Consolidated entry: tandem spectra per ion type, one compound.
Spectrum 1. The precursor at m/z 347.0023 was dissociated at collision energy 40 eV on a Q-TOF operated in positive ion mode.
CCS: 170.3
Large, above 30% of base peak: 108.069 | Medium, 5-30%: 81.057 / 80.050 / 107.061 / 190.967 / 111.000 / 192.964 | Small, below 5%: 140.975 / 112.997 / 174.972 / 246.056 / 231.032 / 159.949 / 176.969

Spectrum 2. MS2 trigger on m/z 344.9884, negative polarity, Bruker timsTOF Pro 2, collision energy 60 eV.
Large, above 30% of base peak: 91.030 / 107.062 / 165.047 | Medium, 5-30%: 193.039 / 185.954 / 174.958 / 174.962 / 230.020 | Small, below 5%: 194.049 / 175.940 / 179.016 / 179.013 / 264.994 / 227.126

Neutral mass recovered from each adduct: 345.9950 from 347.0023 as [M+H]+, 345.9957 from 344.9884 as [M-H]-.
Which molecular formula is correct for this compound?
C13H12Cl2N2O3S
Major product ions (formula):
from the [M-H]- precursor, 174.962 C6H4ClO2S-; 107.062 C6H7N2-; 91.030 C5H3N2-
Inferred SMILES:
COc1c(S(=O)(=O)Nc2cccc(C)n2)ccc(Cl)c1Cl
